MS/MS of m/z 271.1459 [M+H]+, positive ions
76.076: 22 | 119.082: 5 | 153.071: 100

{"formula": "C13H19FN2O3", "fragments": "153.071 C9H10FO+, 119.082 C4H11N2O2+, 76.076 C3H10NO+", "groups": "alcohol, methoxy, urea, benzene ring, aryl fluoride", "smiles": "c1cc(C(C)NC(=O)NCC(C)O)cc(F)c1OC", "instrument": "Bruker timsTOF Pro 2", "collision_energy": "20 eV", "ccs": "160.9"}
